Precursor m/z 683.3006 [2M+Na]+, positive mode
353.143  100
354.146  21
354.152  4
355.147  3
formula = C19H20F2N2O
precursor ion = C38H40F4N4NaO2+
instrument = Bruker timsTOF Pro 2
collision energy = 40 eV
ccs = 293.9
